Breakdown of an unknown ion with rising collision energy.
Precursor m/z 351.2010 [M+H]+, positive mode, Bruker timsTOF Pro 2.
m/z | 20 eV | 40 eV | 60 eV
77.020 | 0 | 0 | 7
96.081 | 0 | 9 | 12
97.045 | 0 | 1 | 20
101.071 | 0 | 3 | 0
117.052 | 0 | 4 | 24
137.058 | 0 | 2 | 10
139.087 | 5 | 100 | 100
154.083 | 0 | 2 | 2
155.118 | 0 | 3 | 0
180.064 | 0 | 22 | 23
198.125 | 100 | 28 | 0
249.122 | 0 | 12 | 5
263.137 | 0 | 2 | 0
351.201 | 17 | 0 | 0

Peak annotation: 249.122 C11H16F3N2O+; 198.125 C9H16N3O2+; 180.064 C7H9F3NO+; 137.058 C6H8F3+; 117.052 C6H7F2+; 97.045 C6H6F+; 96.081 C6H10N+. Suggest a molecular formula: C15H25F3N4O2. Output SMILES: O=C(NC1CCN(CC(=O)NC)CC1)N1CCCC(C(F)(F)F)C1.
